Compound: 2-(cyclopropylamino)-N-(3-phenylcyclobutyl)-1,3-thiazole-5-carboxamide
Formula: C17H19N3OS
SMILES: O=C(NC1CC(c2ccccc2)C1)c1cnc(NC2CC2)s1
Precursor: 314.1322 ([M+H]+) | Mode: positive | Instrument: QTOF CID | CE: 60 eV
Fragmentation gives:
72.999;13
73.011;12
74.007;10
80.050;10
84.999;10
86.006;34
91.055;46
99.002;18
99.014;38
100.010;100
100.022;21
101.017;47
113.017;41
114.038;18
115.055;13
116.062;13
125.017;63
126.997;23
139.033;16
141.049;37
